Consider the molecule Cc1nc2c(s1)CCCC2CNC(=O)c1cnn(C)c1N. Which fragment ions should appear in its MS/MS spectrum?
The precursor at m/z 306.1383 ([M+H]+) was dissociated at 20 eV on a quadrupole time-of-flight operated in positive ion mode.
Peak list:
strong (>30%): 306.139 [C14H20N5OS+] 124.051 [C5H6N3O+] 209.075 [C10H13N2OS+] 183.096 [C9H15N2S+]
medium (5-30%): 98.072 [C4H8N3+] 166.069 [C9H12NS+]
weak (<5%): 211.073 185.092 288.129 [C14H18N5S+]
Ion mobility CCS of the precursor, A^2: 171.4
